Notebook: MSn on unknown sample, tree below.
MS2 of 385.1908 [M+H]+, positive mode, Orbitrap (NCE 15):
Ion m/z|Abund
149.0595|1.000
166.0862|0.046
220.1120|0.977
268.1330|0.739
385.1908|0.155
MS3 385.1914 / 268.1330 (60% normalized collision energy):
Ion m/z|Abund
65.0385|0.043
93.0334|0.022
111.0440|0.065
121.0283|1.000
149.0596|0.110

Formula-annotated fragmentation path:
C25H25N2O2+, minus C8H7N gives C17H18NO2+
Which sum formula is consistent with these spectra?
C25H24N2O2
Enter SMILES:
CCOc1ccc(C(=O)NCC(c2ccccc2)c2c[nH]c3ccccc23)cc1
